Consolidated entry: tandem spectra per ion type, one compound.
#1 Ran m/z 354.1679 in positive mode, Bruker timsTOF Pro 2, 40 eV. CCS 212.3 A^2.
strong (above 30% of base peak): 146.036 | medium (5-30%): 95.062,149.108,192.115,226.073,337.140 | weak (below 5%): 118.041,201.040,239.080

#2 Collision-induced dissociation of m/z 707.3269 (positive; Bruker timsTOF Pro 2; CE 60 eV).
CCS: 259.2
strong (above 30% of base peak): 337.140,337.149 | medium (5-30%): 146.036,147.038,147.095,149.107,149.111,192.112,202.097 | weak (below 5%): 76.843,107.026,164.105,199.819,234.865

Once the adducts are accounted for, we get 353.1606 from 354.1679 as [M+H]+; 353.1598 from 707.3269 as [2M+H]+.
formula: C17H19N7O2
fragments: from the [M+H]+ precursor, 226.073 C11H8N5O+, 192.115 C10H14N3O+, 149.108 C9H13N2+, 146.036 C7H4N3O+, 95.062 C5H7N2+
smiles: Cn1cc(C2CCCCN2C(=O)c2ccnc3c(C(N)=O)cnn23)cn1
